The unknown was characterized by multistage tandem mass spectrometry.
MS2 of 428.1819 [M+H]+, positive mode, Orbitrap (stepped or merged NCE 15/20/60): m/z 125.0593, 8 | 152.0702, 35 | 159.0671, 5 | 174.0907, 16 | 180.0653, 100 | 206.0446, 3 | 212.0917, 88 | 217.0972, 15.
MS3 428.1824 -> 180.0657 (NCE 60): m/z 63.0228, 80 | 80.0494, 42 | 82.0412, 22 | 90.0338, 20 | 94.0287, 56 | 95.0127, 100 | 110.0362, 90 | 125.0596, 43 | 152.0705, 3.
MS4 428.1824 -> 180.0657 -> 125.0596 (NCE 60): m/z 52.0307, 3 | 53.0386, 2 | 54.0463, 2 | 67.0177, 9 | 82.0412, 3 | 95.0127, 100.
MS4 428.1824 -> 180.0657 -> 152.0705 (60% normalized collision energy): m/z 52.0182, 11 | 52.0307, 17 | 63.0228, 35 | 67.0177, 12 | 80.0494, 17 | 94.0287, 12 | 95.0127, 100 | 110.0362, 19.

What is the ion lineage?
C22H26N3O6+ -(C13H16N2O3)-> C9H10NO3+ -(C2HNO)-> C7H9O2+
C22H26N3O6+ -(C13H16N2O3)-> C9H10NO3+ -(CO)-> C8H10NO2+
FORMULA: C22H25N3O6
SMILES: O(C)c1cc(C(=O)OC)c(NC(=O)NCCc2c[nH]c3ccc(OC)cc23)cc1OC
